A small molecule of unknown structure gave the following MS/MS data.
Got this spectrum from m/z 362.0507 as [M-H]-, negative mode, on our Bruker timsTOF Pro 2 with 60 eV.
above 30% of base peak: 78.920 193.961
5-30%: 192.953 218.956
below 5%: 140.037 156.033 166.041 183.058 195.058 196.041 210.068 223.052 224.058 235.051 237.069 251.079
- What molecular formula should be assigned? C16H18BrN3O2
- Resolved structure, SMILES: O=C(c1[nH]c2ccccc2c1Br)N1CCNC(=O)C1CCC
